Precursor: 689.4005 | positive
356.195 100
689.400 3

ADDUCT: [2M+Na]+
FORMULA: C18H27N3O3
PRECURSOR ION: C36H54N6NaO6+
FRAGMENTS: 356.195 C18H27N3NaO3+
RDBE: 7
INSTRUMENT: Bruker timsTOF Pro 2
COLLISION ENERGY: 20 eV
CCS: 274.0
